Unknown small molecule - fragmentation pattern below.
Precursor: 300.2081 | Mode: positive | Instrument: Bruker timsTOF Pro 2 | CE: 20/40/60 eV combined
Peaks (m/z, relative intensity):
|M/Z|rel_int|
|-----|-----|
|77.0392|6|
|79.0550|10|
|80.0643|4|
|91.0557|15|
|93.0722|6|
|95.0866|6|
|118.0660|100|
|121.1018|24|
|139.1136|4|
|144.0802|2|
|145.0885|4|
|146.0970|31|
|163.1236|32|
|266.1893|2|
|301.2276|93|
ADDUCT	[M+H-H2O]+
FORMULA	C18H27N3O2
SMILES	CC(=O)Nc1ccc(C)cc1NCC(=O)NC1CCCCC1C
